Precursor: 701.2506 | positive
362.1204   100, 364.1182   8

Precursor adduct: [2M+Na]+. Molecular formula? C17H22FNO3S. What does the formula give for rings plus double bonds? 7. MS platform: Bruker timsTOF Pro 2. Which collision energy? 40 eV. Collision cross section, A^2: 257.9.
